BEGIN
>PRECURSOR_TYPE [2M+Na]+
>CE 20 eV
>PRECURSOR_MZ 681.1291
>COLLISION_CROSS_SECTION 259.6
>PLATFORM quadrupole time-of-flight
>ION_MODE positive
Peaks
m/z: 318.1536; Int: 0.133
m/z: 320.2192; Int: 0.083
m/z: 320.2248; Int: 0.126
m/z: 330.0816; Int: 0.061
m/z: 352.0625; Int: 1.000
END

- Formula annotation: C12H16ClN5O2S
- Ion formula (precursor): C24H32Cl2N10NaO4S2+
- Sum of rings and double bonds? 7
